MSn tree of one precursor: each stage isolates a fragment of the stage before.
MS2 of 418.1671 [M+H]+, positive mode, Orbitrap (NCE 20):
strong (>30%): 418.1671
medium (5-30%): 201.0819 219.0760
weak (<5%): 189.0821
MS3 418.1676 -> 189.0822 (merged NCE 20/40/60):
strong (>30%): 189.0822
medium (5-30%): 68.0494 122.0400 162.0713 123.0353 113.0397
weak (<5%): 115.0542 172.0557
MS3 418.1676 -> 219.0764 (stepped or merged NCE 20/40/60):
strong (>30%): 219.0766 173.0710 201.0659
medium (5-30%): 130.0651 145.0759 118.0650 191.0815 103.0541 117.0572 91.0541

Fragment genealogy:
C23H21FN5O2+ -(C12H11N3O2)-> C11H10FN2+
{"formula": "C23H20FN5O2", "smiles": "Cc1c[nH]c(=O)n1-c1cccc(C(=O)N2CCc3c(ncn3-c3ccc(F)cc3)C2)c1"}
